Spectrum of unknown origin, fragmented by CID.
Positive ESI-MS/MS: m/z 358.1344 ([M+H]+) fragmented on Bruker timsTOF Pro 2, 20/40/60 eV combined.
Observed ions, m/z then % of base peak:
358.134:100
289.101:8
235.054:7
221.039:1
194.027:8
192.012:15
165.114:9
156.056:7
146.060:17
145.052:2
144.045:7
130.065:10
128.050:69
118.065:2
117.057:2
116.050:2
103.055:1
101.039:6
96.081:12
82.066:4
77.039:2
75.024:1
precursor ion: C17H20N5O2S+
formula: C17H19N5O2S
rdbe: 11
smiles: O=S(=O)(c1cccc2cnccc12)N1CCCC(Cn2cncn2)C1
